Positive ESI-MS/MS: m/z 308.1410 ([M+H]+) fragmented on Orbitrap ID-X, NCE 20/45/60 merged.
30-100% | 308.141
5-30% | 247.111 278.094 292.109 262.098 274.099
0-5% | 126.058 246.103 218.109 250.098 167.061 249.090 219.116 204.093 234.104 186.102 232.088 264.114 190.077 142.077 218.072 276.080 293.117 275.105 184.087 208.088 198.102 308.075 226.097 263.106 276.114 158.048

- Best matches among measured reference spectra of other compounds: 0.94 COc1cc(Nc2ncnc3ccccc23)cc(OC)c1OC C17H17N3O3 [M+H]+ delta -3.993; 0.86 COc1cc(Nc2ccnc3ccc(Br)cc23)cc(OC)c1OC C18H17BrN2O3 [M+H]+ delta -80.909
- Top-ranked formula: C15H18FN3O3
- Interpreted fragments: 292.109 C14H15FN3O3+, 278.094 C13H13FN3O3+, 274.099 C14H13FN3O2+, 262.098 C13H13FN3O2+, 250.098 C12H13FN3O2+, 246.103 C13H13FN3O+, 218.109 C12H13FN3+, 126.058 C6H7FN2+
- Proposed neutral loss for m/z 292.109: CH4
- What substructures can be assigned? methoxy, aniline nitrogen, benzene ring, pyrimidine, aryl fluoride
- Output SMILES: c1(OC)cc(Nc2ncnc(CC)c2F)cc(OC)c1OC
